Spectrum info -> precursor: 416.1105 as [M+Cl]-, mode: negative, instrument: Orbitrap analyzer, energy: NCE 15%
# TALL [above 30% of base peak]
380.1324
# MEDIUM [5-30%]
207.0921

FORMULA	C20H17F2N5O
FRAGMENTS	380.1324 C20H16F2N5O-, 207.0921 C14H11N2-
GROUPS	amide, benzene ring, imidazole, pyrazole
SMILES	Cn1ncc(NC(=O)C(c2ccccc2)n2cnc3ccccc32)c1C(F)F
